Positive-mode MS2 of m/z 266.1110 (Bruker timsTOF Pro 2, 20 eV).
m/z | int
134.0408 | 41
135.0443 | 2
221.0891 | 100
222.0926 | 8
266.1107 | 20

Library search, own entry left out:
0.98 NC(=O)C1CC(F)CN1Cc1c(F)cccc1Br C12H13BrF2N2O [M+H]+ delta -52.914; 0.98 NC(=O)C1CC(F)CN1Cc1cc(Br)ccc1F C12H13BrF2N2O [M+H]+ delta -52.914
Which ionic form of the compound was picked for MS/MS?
[M+H]+
Determine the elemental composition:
C13H13F2N3O
MS2 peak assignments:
221.0891 C12H11F2N2+
rdbe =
8
Please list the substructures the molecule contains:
amide, tertiary amine, nitrile, benzene ring, pyrrolidine, aryl fluoride
SMILES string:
NC(=O)C1CC(F)CN1Cc1ccc(F)c(C#N)c1
